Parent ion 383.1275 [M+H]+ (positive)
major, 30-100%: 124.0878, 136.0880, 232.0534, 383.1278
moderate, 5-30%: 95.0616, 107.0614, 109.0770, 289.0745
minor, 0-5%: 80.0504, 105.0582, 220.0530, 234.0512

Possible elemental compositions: C20H19ClN4O2 (+1.5 ppm), C14H19F4N4O2P (+5.4 ppm), C13H16ClFN10O (+5.5 ppm), C15H21F3N2O4S (+7.4 ppm), C10H23ClN10S2 (-9.1 ppm); 149 CHNOPSFCl formulas within 10 ppm. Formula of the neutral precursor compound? C20H19ClN4O2. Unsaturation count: 13. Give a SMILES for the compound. O=C(CN1CCc2[nH]ncc2C1)Nc1ccc(Oc2ccccc2Cl)cc1. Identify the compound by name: N-[4-(2-chlorophenoxy)phenyl]-2-{1H,4H,5H,6H,7H-pyrazolo[4,3-c]pyridin-5-yl}acetamide. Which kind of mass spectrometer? Bruker timsTOF Pro 2. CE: 20/40/60 eV combined. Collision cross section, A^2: 196.5.
